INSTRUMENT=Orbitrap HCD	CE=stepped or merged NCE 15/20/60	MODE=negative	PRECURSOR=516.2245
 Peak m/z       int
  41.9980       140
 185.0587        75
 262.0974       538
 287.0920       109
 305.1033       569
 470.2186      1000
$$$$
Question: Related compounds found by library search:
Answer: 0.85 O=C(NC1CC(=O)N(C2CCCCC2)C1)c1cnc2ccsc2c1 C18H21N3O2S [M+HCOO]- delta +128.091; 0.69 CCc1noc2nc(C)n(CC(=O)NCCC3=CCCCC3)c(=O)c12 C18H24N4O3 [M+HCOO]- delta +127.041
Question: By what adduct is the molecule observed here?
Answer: [M+HCOO]-
Question: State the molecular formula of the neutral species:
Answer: C27H29N5O3
Question: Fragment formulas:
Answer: 470.2186 C27H28N5O3-, 305.1033 C17H13N4O2-, 262.0974 C16H12N3O-
Question: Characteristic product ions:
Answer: 41.9980 = cyanate
Question: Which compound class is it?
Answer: Benzenoids > Benzene and substituted derivatives > Diphenylethers
Question: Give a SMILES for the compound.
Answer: C=CC(=O)N1CCC(C2CCNc3c(C(N)=O)c(-c4ccc(Oc5ccccc5)cc4)nn32)CC1
Question: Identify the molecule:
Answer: Zanubrutinib
